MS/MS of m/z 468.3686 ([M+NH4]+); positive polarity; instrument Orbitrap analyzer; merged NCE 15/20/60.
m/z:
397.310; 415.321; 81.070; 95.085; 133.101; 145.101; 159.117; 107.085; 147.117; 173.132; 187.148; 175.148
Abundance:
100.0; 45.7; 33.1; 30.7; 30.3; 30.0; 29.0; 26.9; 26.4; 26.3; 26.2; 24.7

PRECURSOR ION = C27H50NO5+
FORMULA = C27H46O5
RDBE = 5
SMILES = CCC1C(O)C2C(CC(O)C3(C)C(C(C)CC(C)C(=O)O)CCC23)C2(C)CCC(O)CC12
